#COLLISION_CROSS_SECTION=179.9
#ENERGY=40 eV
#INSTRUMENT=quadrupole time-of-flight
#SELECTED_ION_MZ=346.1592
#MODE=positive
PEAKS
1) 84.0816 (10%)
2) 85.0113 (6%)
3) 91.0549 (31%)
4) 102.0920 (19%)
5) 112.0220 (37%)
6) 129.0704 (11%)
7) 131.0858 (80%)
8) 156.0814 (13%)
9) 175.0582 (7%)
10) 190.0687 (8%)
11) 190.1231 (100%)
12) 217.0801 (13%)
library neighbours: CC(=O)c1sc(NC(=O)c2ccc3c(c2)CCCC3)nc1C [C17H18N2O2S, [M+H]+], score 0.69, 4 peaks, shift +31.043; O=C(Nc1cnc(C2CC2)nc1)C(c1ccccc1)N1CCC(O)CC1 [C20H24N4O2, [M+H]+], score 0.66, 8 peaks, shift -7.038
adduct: [M+H]+
candidate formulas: C18H23N3O2S (+2.4 ppm), C17H28ClNO2S (-2.9 ppm), C10H19N9O5 (+2.9 ppm), C10H22ClF2N7O2 (+8.0 ppm), C11H24FN3O8 (-8.2 ppm); 58 CHNOPSFCl formulas within 10 ppm
formula: C18H23N3O2S
smiles: CCc1ncsc1NC(=O)C(c1ccccc1)N1CCC(O)CC1
